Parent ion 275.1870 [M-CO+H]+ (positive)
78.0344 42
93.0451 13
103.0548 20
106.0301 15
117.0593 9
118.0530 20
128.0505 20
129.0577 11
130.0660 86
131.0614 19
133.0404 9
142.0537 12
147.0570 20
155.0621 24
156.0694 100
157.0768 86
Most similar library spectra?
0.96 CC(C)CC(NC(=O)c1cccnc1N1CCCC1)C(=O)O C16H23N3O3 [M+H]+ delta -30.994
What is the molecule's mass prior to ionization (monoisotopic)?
302.1743
Formula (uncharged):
C16H22N4O2
Precursor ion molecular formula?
C15H23N4O+
For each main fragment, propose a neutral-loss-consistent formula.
157.0768 C10H9N2+; 156.0694 C10H8N2+; 155.0621 C10H7N2+; 130.0660 C9H8N+; 78.0344 C5H4N+
Translate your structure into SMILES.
CN(C)Cc1cc(OC2CCN(Cc3cocn3)C2)ccn1
Which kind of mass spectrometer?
Bruker timsTOF Pro 2
Collision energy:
60 eV
CCS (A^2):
168.5
